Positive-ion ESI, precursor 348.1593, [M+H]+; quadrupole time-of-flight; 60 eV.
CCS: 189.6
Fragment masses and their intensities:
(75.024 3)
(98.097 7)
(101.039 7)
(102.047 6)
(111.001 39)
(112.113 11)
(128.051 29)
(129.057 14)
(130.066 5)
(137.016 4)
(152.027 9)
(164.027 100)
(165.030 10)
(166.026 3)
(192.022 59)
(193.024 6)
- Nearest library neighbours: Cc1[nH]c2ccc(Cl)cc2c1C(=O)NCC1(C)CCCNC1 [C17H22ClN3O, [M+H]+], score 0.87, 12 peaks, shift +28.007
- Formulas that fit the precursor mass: C17H22ClN5O (+2.1 ppm), C19H22FNO4 (-3.6 ppm), C18H17N7O (+7.4 ppm); 59 CHNOPSFCl formulas within 10 ppm
- MolecularFormula: C17H22ClN5O
- Parent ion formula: C17H23ClN5O+
- Fragment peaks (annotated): 112.113 C7H14N+, 111.001 C6H4Cl+, 98.097 C6H12N+, 75.024 C6H3+
- Anyone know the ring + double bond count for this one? 9
- Structure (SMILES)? Cc1c(C(=O)NCCN2CCCCC2)nnn1-c1cccc(Cl)c1
- Proposed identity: 1-(3-chlorophenyl)-5-methyl-N-[2-(piperidin-1-yl)ethyl]-1H-1,2,3-triazole-4-carboxamide
